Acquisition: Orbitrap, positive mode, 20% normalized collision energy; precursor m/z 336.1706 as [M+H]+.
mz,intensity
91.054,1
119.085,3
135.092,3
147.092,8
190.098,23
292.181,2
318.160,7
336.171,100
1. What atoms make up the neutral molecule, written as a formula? C20H21N3O2
2. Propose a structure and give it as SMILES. CCC(C(=O)Nc1c(C)nc2ccc(C)cn2c1=O)c1ccccc1
